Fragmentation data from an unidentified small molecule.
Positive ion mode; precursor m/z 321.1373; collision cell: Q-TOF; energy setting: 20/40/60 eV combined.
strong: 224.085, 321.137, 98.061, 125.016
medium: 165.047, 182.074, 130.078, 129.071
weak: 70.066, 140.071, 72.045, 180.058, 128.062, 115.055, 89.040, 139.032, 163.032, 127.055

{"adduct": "[M+H]+", "formula": "C17H21ClN2O2", "groups": "amide, lactam, benzene ring, aryl chloride", "smiles": "O=C1CCCC(CC(=O)N2CC(Cc3ccccc3Cl)C2)N1"}
